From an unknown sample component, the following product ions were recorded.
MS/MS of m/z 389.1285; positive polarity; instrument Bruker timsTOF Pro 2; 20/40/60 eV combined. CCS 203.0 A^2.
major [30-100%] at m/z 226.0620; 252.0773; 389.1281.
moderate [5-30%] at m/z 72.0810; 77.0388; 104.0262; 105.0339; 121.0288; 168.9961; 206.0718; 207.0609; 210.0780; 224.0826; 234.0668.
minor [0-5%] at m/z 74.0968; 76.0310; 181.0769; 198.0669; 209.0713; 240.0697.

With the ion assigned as [M+H]+, the free molecule has mass 389.1285 - 1.0073 = 388.1212.
Mass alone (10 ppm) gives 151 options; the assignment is C18H20N4O4S, error +1.8 ppm, RDBE 11.
Consistent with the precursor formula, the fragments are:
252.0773 C14H10N3O2+, loss of C4H11NO2S
234.0668 C14H8N3O+, loss of C4H13NO3S
224.0826 C13H10N3O+, loss of C5H11NO3S
207.0609 C10H11N2OS+, loss of C8H10N2O3
206.0718 C13H8N3+, loss of C5H13NO4S
168.9961 C7H5O3S+, loss of C11H16N4O
105.0339 C7H5O+, loss of C11H16N4O3S; benzoyl
77.0388 C6H5+, loss of C12H16N4O4S; phenyl
72.0810 C4H10N+, loss of C14H11N3O4S
Annotation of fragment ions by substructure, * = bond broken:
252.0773 *c1cccc(C(=O)Nc2ccc3[nH]c(=O)[nH]c3c2)c1
168.9961 *C(=O)c1cccc(S(*)(=O)=O)c1
105.0339 *C(=O)c1cccc(*)c1
77.0388 *c1cccc(*)c1
It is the C18H20N4O4S compound drawn as c1ccc(S(=O)(=O)N(CC)CC)cc1C(=O)Nc1ccc2[nH]c(=O)[nH]c2c1.
